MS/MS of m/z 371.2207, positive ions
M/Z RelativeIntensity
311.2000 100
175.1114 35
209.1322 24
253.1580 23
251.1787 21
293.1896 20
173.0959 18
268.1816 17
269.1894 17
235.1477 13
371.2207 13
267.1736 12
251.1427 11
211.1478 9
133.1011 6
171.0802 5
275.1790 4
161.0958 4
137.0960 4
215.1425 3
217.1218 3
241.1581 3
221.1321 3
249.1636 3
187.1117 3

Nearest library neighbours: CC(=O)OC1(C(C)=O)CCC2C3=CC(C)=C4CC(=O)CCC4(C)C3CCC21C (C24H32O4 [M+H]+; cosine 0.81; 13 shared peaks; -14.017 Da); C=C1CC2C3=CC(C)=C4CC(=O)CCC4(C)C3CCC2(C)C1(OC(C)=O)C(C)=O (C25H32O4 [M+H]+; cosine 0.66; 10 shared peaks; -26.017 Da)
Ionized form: [M+H]+
Candidate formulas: C23H30O4 (-2.7 ppm), C17H35ClO6 (+3.3 ppm), C11H28ClFN10O (+3.8 ppm); 23 CHNOPSFCl formulas within 5 ppm
What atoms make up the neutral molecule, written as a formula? C23H30O4
Give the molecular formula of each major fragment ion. 311.2000 C21H27O2+; 253.1580 C18H21O+; 251.1787 C19H23+; 209.1322 C16H17+; 175.1114 C12H15O+
Compound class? Lipids and lipid-like molecules > Steroids and steroid derivatives > Pregnane steroids
Any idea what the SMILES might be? CC12CCC3C4CCC(=O)C=C4C(C)=CC3C1CCC2(OC(C)=O)C(C)=O
Annotated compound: Nomegestrol acetate
Instrument: Orbitrap ID-X
Collision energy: NCE 20%
